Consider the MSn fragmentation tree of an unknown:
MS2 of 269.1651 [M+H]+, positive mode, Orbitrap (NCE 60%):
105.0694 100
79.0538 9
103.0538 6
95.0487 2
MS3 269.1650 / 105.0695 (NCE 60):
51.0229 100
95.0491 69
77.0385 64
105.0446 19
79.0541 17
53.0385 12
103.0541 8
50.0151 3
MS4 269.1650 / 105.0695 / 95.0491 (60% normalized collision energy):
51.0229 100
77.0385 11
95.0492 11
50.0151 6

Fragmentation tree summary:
C17H21N2O+, minus C9H12N2O gives C8H9+
1. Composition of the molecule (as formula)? C17H20N2O
2. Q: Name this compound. 1,3-Diphenethylurea
3. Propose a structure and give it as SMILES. O=C(NCCc1ccccc1)NCCc1ccccc1
